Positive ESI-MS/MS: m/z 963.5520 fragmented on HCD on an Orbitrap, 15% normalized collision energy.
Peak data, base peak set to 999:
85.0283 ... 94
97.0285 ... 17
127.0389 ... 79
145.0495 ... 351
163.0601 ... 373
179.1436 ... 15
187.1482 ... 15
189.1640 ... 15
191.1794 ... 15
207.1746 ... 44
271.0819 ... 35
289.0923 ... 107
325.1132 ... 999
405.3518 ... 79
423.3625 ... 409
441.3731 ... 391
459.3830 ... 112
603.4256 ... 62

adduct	[M+H]+
neutral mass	962.5450
precursor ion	C48H83O19+
fragments	459.3830 C30H51O3+; 441.3731 C30H49O2+; 423.3625 C30H47O+; 207.1746 C14H23O+; 163.0601 C6H11O5+; 145.0495 C6H9O4+; 127.0389 C6H7O3+; 85.0283 C4H5O2+
formula	C48H82O19
rdbe	8
class	Steroids and steroid derivatives
groups	alcohol, glycoside, steroid-type tetracycle
smiles	CC(CCC(OC1OC(COC2OC(CO)C(O)C(O)C2O)C(O)C(O)C1OC1OC(CO)C(O)C(O)C1O)C(C)(C)O)C1CCC2(C)C3CC=C4C(CCC(O)C4(C)C)C3(C)C(O)CC12C
name	Mogroside III A1
